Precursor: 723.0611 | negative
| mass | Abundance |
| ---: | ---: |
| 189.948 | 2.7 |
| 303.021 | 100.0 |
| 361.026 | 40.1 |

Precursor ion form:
[2M-H]-
State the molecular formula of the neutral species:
C13H15ClN2O6S
Instrument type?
Bruker timsTOF Pro 2
Energy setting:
stepped 20/40/60 eV
Collision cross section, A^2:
236.7
